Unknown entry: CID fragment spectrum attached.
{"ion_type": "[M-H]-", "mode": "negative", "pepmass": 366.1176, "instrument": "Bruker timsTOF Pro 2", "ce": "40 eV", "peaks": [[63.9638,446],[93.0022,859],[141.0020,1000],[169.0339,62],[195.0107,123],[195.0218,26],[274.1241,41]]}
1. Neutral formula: C21H21NO3S
2. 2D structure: CCS(=O)(=O)c1ccccc1C(=O)NC(C)c1ccc2ccccc2c1
